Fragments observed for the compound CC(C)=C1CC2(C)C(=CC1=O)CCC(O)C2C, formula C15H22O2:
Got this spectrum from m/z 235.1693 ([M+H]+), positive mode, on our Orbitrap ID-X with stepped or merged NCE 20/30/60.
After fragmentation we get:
235.1698 999
217.1592 376
95.0855 241
123.0805 182
67.0540 150
161.0963 116
147.0806 99
137.0963 99
91.0540 98
105.0697 89
175.1122 81
189.1641 74
55.0541 66
93.0697 61
119.0855 51
79.0540 48
